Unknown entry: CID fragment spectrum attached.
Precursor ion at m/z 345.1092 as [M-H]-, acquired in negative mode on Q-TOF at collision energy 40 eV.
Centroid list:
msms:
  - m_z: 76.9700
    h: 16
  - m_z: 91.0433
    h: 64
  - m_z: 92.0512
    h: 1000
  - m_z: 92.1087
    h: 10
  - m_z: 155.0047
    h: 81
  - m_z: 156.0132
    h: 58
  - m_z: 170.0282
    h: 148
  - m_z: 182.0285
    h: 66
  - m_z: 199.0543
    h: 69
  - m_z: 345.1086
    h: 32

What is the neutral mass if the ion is [M-H]-? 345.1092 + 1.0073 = 346.1165 Da.
Elemental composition C15H20F2N2O3S (+0.6 ppm, RDBE 6), picked from 87 formulas within 10 ppm.
Assign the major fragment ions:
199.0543 C8H11N2O2S-, loss of C7H8F2O
182.0285 C8H8NO2S-, loss of C7H11F2NO
170.0282 C7H8NO2S-, loss of C8H11F2NO
Product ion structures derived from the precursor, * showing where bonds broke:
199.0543 *NCCS(=O)(=O)Nc1ccccc1
182.0285 *CCS(=O)(=O)Nc1ccccc1
170.0282 *CS(=O)(=O)Nc1ccccc1
The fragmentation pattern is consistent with O=C(NCCS(=O)(=O)Nc1ccccc1)C1CCC(F)(F)CC1, formula C15H20F2N2O3S.
